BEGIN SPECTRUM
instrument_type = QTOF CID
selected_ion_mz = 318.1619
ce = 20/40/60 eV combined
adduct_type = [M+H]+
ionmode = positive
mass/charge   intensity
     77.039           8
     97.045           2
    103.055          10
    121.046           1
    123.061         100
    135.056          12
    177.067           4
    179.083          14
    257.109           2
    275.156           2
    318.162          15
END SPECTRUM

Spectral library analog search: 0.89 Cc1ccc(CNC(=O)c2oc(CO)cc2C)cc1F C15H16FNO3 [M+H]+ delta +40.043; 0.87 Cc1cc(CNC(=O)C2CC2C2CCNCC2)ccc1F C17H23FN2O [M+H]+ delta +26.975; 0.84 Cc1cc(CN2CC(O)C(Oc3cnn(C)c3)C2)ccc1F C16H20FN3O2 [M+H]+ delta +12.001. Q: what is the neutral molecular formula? C17H20FN3O2. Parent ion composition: C17H21FN3O2+. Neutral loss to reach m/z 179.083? C8H10FN. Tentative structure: Cc1ccc(F)c(CNC(=O)c2n[nH]c3c2CC(C)OC3C)c1.
